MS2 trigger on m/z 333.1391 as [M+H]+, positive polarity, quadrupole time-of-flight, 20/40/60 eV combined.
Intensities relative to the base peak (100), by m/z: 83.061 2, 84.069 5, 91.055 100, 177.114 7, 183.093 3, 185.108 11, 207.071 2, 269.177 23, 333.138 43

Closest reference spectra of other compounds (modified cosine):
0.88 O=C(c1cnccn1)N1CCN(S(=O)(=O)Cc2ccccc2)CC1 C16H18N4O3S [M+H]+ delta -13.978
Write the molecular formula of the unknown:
C16H20N4O2S
Candidate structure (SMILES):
O=S(=O)(Cc1ccccc1)N1CCN(Cc2cnccn2)CC1
